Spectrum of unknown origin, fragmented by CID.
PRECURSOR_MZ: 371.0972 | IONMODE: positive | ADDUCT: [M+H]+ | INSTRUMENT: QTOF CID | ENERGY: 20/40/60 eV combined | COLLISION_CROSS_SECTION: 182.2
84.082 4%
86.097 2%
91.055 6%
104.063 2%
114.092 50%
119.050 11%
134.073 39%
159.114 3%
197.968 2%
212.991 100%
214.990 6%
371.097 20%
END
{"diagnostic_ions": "91.055 = benzyl/tropylium", "formula": "C16H23BrN2O3", "smiles": "CCN1CCOCC1C(=O)NC(C)c1ccc(OC)c(Br)c1"}
